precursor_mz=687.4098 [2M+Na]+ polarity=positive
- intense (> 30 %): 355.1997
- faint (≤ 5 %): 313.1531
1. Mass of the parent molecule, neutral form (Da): 332.2100
2. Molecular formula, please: C19H28N2O3
3. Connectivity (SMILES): CC(C)Oc1ccc(CCNC(=O)CC(C)N2CCCC2=O)cc1
4. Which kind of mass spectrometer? Bruker timsTOF Pro 2
5. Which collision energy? 60 eV
6. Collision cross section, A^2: 267.1
